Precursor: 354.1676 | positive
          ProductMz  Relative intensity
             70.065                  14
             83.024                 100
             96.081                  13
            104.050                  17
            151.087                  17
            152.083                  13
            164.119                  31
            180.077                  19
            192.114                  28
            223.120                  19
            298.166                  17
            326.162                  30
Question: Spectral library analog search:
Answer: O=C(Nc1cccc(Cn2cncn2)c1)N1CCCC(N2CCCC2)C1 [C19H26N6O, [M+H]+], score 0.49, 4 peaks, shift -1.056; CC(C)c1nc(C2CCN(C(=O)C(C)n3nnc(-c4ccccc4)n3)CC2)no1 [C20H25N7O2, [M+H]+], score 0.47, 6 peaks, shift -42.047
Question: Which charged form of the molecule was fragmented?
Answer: [M+H]+
Question: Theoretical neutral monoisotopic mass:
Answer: 353.1600
Question: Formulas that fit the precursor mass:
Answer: C17H19N7O2 (+0.9 ppm), C14H25F6NS (-2.5 ppm), C16H23N3O6 (+4.6 ppm), C10H24N7O5P (+7.6 ppm), C15H29Cl2N3O2 (-9.5 ppm); 51 CHNOPSFCl formulas within 10 ppm
Question: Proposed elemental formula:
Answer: C17H19N7O2
Question: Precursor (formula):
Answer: C17H20N7O2+
Question: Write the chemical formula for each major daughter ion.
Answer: 192.114 C10H14N3O+; 180.077 C8H10N3O2+; 164.119 C9H14N3+; 104.050 C7H6N+; 83.024 C3H3N2O+
Question: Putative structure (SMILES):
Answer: Cc1noc(C2CCCN2C(=O)C(C)n2nnc(-c3ccccc3)n2)n1
Question: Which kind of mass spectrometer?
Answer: Bruker timsTOF Pro 2
Question: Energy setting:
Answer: stepped 20/40/60 eV
Question: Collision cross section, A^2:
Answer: 183.5
